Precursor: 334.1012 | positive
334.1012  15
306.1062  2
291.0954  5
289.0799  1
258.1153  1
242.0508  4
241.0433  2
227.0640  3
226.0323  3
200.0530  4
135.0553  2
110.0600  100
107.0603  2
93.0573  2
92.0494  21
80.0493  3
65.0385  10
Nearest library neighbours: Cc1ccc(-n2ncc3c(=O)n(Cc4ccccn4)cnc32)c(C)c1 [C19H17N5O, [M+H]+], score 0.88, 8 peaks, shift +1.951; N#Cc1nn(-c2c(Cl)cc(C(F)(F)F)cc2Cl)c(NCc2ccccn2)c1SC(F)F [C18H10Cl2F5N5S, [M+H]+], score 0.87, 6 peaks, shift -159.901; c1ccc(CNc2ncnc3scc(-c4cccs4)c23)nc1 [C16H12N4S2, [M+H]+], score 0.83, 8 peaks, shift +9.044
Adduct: [M+H]+
Which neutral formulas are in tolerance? C19H15N3OS (+1.0 ppm), C16H16FN3O2S (-2.4 ppm), C14H15F4N3S (+4.9 ppm); 38 CHNOPSFCl formulas within 5 ppm
Give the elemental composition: C19H15N3OS
Number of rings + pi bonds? 14
Compound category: Organoheterocyclic compounds > Thienopyrimidines
Chemical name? 7-(4-METHYLPHENYL)-3-[(PYRIDIN-2-YL)METHYL]-3H,4H-THIENO[3,2-D]PYRIMIDIN-4-ONE
Tentative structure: Cc1ccc(-c2csc3c(=O)n(Cc4ccccn4)cnc23)cc1
Which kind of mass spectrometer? Orbitrap ID-X
Which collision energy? NCE 45%
